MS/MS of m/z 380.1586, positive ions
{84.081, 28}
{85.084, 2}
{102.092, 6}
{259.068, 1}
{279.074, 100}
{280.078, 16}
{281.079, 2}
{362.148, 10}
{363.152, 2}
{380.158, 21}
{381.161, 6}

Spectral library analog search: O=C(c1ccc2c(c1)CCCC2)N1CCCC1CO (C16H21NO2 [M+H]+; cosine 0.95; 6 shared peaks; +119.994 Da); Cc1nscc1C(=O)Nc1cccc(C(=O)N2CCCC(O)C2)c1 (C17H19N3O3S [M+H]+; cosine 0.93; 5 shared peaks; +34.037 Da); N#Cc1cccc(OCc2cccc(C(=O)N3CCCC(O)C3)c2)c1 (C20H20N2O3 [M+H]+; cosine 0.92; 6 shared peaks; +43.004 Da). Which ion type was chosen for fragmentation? [M+H]+. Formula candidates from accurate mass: C19H20F3N3O2 (+1.5 ppm), C17H25N5OS2 (+3.4 ppm), C18H26N3O2PS (+7.9 ppm), C17H19F6N3 (+7.9 ppm), C17H28F2NO2PS (-8.8 ppm); 93 CHNOPSFCl formulas within 10 ppm. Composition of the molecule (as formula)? C19H20F3N3O2. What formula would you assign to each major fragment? 362.148 C19H19F3N3O+, 279.074 C14H10F3N2O+, 102.092 C5H12NO+, 84.081 C5H10N+. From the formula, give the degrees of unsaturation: 10. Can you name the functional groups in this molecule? amide; alcohol; aniline nitrogen; benzene ring; pyridine; pyrrolidine; trifluoromethyl. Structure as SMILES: C(F)(F)(F)c1ncccc1CNc1ccccc1C(=O)N1CCCC1CO. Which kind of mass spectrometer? Bruker timsTOF Pro 2. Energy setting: 20 eV. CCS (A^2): 181.3.
